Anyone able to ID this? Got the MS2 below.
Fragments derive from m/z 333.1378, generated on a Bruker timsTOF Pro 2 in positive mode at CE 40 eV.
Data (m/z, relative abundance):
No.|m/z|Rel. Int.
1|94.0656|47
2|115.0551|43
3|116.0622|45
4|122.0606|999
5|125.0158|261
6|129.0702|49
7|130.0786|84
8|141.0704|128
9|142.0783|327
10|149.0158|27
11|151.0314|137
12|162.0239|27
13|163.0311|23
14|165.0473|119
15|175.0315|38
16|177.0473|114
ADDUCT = [M+H]+
NEUTRAL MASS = 332.1292
FORMULA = C18H21ClN2O2
GROUPS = amide; alcohol; benzene ring; pyrrolidine; aryl chloride
SMILES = Cc1ccc(C(=O)N2CC(CO)C(c3ccc(Cl)cc3)C2)n1C
